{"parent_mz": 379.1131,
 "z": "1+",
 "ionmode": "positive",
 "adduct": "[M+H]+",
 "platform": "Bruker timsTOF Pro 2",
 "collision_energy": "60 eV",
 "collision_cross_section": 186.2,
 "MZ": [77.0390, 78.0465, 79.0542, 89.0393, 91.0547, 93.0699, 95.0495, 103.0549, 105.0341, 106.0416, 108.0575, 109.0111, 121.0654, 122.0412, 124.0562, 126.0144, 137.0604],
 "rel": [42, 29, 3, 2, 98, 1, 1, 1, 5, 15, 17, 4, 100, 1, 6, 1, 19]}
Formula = C18H19FN2O4S
Smiles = c1(F)ccccc1N1CCC(NS(=O)(=O)c2ccc(OC)cc2C)C1=O
